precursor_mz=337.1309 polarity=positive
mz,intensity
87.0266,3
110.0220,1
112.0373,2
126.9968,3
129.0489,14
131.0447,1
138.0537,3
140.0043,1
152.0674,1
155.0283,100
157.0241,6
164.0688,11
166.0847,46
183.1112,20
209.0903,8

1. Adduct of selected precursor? [M+H]+
2. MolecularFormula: C13H19F3N4OS
3. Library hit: 3-(5-ethyl-1,3-thiazol-2-yl)-1-{[1-(2,2,2-trifluoroethyl)pyrrolidin-3-yl]methyl}urea
4. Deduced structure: c1(NC(=O)NCC2CCN(CC(F)(F)F)C2)ncc(CC)s1
5. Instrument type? Bruker timsTOF Pro 2
6. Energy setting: 40 eV
7. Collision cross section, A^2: 172.3
